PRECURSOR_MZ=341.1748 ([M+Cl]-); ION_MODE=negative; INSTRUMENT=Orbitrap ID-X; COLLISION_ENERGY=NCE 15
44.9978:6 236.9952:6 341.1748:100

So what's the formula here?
C16H26N4O2
RDBE:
6
Write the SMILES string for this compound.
CC1CCCC(C(=O)N2CCCC(O)(Cn3ccnn3)C2)C1
